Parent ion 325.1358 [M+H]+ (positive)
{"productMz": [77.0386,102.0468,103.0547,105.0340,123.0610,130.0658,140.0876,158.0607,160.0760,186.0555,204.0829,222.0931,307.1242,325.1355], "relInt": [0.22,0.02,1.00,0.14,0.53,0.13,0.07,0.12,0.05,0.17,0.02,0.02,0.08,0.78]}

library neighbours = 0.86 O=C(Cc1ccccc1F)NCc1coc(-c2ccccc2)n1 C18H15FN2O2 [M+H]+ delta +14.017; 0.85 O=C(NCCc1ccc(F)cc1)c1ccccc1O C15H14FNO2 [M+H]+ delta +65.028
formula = C19H17FN2O2
precursor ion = C19H18FN2O2+
fragments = 307.1242 C19H16FN2O+, 186.0555 C11H8NO2+, 123.0610 C8H8F+, 103.0547 C8H7+, 77.0386 C6H5+
rdbe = 12
smiles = O=C(Cc1coc(-c2ccccc2)n1)NCCc1cccc(F)c1
instrument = Bruker timsTOF Pro 2
collision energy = 20/40/60 eV combined
ccs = 172.0
